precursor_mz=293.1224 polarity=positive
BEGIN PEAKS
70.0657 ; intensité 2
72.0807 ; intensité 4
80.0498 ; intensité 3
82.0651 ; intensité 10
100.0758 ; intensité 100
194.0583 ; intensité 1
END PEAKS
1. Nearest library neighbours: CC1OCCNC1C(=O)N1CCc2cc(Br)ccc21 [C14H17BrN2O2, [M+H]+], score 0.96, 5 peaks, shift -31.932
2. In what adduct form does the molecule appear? [M+H]+
3. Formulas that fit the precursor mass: C11H15F3N4O2 (+1.4 ppm), C16H18ClFN2 (+3.0 ppm), C16H20O3S (+6.2 ppm); 28 CHNOPSFCl formulas within 10 ppm
4. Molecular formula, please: C11H15F3N4O2
5. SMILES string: CC1OCCNC1C(=O)Nc1cnn(CC(F)(F)F)c1
6. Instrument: Bruker timsTOF Pro 2
7. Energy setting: 40 eV
8. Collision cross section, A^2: 162.3
